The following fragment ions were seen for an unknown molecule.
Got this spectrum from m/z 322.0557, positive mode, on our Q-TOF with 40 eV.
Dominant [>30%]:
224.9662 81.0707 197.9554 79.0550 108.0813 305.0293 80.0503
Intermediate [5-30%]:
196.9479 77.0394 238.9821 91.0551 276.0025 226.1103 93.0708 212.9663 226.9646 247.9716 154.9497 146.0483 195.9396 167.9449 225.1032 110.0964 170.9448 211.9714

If [M+H]+ is correct, the neutral compound is 322.0557 - 1.0073 = 321.0484 Da.
Elemental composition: C14H16BrN3O, +2.3 ppm, RDBE 8.
Assign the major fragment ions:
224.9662 C8H6BrN2O+, loss of C6H11N
197.9554 C7H5BrNO+, loss of C7H12N2
108.0813 C7H10N+, loss of C7H7BrN2O
81.0707 C6H9+, loss of C8H8BrN3O
79.0550 C6H7+, loss of C8H10BrN3O
ID: NC1CCC2CN(c3noc4ccc(Br)cc34)CC12  FORMULA: C14H16BrN3O
A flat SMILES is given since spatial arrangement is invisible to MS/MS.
